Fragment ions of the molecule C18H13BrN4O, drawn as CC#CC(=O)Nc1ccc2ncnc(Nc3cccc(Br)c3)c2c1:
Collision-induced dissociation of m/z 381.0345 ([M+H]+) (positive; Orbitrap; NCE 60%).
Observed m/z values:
- > 30 %: 236.0819, 261.0771, 301.1086
- 5–30 %: 262.0849, 273.1139, 287.0931, 313.0087, 341.0032
